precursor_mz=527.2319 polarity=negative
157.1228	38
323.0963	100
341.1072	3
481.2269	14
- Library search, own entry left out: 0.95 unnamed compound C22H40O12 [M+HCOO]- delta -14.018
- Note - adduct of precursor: [M+HCOO]-
- Provide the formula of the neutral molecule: C21H38O12
- Interpreted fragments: 481.2269 C21H37O12-; 341.1072 C12H21O11-; 323.0963 C12H19O10-; 157.1228 C9H17O2-
- Losses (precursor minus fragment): CH2O2 (formic acid from the adduct) to 481.2269
- Which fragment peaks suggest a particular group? 157.1228 = fatty acyl carboxylate 9:0
- Structure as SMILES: CC(C)CCCCCC(=O)OCC1OC(OC2OC(CO)C(O)C(O)C2O)C(O)C(O)C1O
- MS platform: Orbitrap ID-X
- Collision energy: NCE 20%
